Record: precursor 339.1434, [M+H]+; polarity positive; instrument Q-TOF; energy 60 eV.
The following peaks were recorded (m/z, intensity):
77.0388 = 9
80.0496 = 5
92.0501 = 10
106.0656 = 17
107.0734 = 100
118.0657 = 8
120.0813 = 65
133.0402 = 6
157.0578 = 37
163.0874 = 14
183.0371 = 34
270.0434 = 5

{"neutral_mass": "338.1354", "precursor_ion": "C16H18F3N4O+", "formula": "C16H17F3N4O", "smiles": "Cc1cc(NC(=O)NCCc2cccnc2C)cnc1C(F)(F)F"}
